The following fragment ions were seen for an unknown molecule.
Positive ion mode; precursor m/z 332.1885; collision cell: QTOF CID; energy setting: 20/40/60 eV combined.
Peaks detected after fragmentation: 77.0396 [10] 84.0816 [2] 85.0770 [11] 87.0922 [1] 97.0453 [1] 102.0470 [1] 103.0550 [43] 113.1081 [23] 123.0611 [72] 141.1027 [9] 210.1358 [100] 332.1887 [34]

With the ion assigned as [M+H]+, the free molecule has mass 332.1885 - 1.0073 = 331.1812.
Taking C17H22FN5O from the 26 candidates at 10 ppm (+1.2 ppm error, RDBE 9).
Proposed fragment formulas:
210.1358 C9H16N5O+, loss of C8H7F
141.1027 C7H13N2O+, loss of C10H10FN3
123.0611 C8H8F+, loss of C9H15N5O
113.1081 C6H13N2+, loss of C11H10FN3O
85.0770 C4H9N2+, loss of C13H14FN3O
The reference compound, C(C)(C(=O)N1CCN(C(C)c2cccc(F)c2)CC1)n1cncn1, has the formula C17H22FN5O.
